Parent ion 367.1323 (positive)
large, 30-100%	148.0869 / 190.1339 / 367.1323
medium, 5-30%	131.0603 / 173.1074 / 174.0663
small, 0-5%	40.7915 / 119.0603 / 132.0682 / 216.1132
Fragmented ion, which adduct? [M+H]+
Formulas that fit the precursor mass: C20H19ClN4O (+0.8 ppm), C12H20ClF5N4O (+1.2 ppm), C11H20F5N4O2P (+1.7 ppm); 61 CHNOPSFCl formulas within 5 ppm
Determine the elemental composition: C20H19ClN4O
SMILES: CCCn1cnc2cc(CNC(=O)c3cc4cc(Cl)ccc4[nH]3)ccc21
Title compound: 5-CHLORO-N-[(1-PROPYL-1H-1,3-BENZODIAZOL-5-YL)METHYL]-1H-INDOLE-2-CARBOXAMIDE
MS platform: Orbitrap ID-X
Collision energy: NCE 20/45/60 merged
